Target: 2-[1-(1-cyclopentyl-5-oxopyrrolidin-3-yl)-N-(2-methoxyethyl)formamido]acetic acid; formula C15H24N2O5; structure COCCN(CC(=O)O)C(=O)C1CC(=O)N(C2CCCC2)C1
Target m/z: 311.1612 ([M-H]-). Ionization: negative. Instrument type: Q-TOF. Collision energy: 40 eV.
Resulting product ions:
[109.016 / 9, 110.024 / 9, 111.032 / 8, 132.066 / 10, 138.056 / 14, 150.092 / 10, 152.108 / 7, 178.087 / 100]
CCS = 179.5
